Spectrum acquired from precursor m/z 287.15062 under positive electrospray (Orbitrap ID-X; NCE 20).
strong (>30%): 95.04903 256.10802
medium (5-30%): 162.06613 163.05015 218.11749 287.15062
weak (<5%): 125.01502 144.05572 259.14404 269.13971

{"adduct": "[M+H]+", "formula": "C15H18N4O2", "fragments": "256.10802 C14H14N3O2+, 162.06613 C8H8N3O+, 144.05572 C8H6N3+, 95.04903 C6H7O+", "smiles": "CNC(=O)C1CCCC1NC(=O)c1ccc2[nH]ccc2n1"}
